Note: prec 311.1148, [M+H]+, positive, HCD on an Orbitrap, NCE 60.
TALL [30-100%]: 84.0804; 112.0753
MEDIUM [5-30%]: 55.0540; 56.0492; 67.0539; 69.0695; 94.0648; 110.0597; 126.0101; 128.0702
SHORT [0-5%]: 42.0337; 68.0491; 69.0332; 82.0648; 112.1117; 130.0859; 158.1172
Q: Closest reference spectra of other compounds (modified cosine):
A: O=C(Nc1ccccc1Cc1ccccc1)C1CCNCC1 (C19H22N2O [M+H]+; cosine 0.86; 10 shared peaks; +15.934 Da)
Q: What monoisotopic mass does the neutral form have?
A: 310.1084
Q: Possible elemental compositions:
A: C13H23FO3S2 (+0.8 ppm), C10H19ClF4N2O2 (+1.3 ppm), C9H19F4N2O3P (+1.9 ppm), C15H19ClN2O3 (-2.9 ppm), C13H18ClF3N2O (+5.0 ppm); 23 CHNOPSFCl formulas within 5 ppm
Q: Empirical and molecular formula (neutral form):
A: C15H19ClN2O3
Q: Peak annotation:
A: 112.0753 C6H10NO+, 84.0804 C5H10N+, 56.0492 C3H6N+
Q: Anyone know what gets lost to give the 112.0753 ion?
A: C9H10ClNO2
Q: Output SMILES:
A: CCOC(=O)C1CCN(C(=O)Nc2ccccc2Cl)CC1
